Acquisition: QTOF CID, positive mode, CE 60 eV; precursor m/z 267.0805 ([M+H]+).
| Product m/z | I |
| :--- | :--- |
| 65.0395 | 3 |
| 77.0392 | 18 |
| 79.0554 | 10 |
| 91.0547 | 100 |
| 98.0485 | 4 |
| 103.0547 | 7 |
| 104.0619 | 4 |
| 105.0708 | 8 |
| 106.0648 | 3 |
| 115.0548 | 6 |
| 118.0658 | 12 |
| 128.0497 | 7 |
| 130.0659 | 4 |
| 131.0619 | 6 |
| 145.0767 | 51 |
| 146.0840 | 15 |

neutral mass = 266.0725
formula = C12H14N2O3S
diagnostic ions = 77.0392 = phenyl
smiles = Cc1ccc(S(=O)(=O)Cc2noc(C)n2)c(C)c1
